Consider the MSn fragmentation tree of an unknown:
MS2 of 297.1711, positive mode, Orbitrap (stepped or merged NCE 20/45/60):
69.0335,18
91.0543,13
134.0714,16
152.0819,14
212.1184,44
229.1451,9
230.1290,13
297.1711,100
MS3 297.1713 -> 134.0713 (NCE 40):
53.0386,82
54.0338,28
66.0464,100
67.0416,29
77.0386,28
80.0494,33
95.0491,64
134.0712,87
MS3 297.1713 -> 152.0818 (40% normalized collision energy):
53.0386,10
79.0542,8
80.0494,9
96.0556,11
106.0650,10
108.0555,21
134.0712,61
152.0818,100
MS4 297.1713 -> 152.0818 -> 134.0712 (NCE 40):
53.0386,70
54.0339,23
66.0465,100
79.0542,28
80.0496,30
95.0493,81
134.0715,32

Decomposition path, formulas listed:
C17H21N4O+ -(C10H13NO)-> C7H8N3+
1. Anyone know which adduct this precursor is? [M+H]+
2. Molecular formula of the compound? C17H20N4O
3. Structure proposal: O=C(NC1CCc2nnc(Cc3ccccc3)n2C1)C1CC1
